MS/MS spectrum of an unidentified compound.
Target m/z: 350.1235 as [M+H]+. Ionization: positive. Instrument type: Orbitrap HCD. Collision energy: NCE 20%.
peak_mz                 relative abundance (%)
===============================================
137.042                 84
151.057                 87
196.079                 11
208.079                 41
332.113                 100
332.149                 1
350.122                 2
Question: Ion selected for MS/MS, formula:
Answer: C18H24NO2S2+
Question: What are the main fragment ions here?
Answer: 332.113 C18H22NOS2+; 151.057 C9H11S+; 137.042 C8H9S+
Question: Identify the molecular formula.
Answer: C18H23NO2S2
Question: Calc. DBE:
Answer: 8
Question: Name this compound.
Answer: N-{2-hydroxy-2-[(thiophen-3-yl)methyl]propyl}-1-(thiophen-2-yl)cyclopentane-1-carboxamide
Question: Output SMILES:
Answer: CC(O)(CNC(=O)C1(c2cccs2)CCCC1)Cc1ccsc1
